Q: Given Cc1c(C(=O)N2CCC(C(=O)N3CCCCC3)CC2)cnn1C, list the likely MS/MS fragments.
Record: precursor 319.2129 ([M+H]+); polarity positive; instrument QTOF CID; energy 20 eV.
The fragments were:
Big peaks (above 30% of base peak): 319.214 [C17H27N4O2+]	123.056 [C6H7N2O+]	234.125 [C12H16N3O2+] | Mid-size peaks (5-30%): 223.145 [C12H19N2O2+]
Ion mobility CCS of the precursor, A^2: 177.4
